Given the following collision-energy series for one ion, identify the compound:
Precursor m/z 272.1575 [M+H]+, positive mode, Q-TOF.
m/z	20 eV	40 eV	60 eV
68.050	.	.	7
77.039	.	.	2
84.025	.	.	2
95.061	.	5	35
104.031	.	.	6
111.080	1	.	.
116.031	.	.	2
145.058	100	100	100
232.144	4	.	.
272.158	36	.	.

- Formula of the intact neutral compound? C13H19F2N3O
- Annotation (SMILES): Cn1cc(CNC2CC3OCCCC23)c(C(F)F)n1
